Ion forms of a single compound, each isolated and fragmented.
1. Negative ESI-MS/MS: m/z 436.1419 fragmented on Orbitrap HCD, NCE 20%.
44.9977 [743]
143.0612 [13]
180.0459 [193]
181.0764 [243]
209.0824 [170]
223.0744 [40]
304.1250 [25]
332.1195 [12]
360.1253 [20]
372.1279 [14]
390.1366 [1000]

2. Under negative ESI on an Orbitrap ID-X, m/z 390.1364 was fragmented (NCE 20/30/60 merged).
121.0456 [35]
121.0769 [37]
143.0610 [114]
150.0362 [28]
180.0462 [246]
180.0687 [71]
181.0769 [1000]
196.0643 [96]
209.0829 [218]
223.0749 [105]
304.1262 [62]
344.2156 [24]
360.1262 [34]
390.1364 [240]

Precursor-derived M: 391.1437 from 436.1419 as [M+HCOO]-; 391.1437 from 390.1364 as [M-H]-.
Proposed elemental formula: C21H18FN5O2
What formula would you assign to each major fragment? from the [M-H]- precursor, 360.1262 C20H15FN5O-, 209.0829 C12H9N4-, 180.0462 C9H7FNO2-, 121.0456 C8H6F-
What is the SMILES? Cc1c(C(=O)NC(CO)c2ccc(F)cc2)nnn1-c1cccc2cnccc12
